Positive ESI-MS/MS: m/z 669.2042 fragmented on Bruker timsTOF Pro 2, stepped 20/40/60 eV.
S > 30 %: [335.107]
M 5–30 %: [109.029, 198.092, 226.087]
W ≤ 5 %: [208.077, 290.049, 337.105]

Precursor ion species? [2M+H]+. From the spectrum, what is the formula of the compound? C16H18N2O4S. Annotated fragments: 226.087 C14H12NO2+; 198.092 C13H12NO+; 109.029 C6H5O2+. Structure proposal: Cc1occc1C(=O)N1CCc2ccc(S(=O)(=O)NCC)cc21. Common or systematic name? N-ethyl-1-(2-methylfuran-3-carbonyl)-2,3-dihydro-1H-indole-6-sulfonamide.
